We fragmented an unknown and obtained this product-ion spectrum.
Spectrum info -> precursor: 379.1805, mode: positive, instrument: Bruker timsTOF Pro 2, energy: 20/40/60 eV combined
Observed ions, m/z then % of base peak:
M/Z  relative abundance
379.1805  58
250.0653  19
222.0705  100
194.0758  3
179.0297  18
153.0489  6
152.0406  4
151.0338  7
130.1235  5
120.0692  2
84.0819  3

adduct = [M+H]+
formula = C18H26N4O3S
groups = amide; piperidine; thiophene; pyrazole
name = N-[1-(4-ethoxypiperidin-1-yl)-1-oxopropan-2-yl]-1,3-dimethyl-1H-thieno[2,3-c]pyrazole-5-carboxamide
smiles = CCOC1CCN(C(=O)C(C)NC(=O)c2cc3c(C)nn(C)c3s2)CC1
